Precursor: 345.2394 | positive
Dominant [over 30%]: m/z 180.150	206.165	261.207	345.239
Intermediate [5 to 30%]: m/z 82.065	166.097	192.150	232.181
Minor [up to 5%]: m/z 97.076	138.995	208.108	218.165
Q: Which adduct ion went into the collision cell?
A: [M+H]+
Q: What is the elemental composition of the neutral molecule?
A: C18H28N6O
Q: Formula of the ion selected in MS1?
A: C18H29N6O+
Q: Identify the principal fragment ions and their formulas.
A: 261.207 C15H25N4+, 206.165 C12H20N3+, 180.150 C10H18N3+
Q: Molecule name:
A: 2-tert-butyl-4-ethyl-6-{4-[(5-methyl-1,3,4-oxadiazol-2-yl)methyl]piperazin-1-yl}pyrimidine
Q: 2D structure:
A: CCc1cc(N2CCN(Cc3nnc(C)o3)CC2)nc(C(C)(C)C)n1
Q: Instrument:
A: Orbitrap ID-X
Q: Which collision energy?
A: 45% (normalized)
